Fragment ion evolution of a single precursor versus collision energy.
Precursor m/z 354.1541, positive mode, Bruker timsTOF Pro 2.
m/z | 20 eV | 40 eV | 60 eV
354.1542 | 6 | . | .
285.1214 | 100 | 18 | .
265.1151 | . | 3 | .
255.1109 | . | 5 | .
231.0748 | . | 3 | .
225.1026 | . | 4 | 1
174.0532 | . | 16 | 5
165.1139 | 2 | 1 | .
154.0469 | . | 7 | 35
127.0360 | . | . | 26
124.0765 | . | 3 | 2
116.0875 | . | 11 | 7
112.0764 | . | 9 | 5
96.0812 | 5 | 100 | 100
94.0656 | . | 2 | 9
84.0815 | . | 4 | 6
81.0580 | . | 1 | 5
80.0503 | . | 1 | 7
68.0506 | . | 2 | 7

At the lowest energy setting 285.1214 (C14H16F3N2O+) is the base peak; at the highest, 96.0812 (C6H10N+) is.
Adduct: [M+H]+
Formula: C16H18F3N5O
Smiles: O=C(CN1CCCC(n2ccnn2)C1)Nc1ccccc1C(F)(F)F
